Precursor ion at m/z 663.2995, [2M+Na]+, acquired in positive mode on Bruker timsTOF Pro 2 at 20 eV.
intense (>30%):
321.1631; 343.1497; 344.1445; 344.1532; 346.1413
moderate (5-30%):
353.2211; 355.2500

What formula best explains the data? C17H24N2O2S.
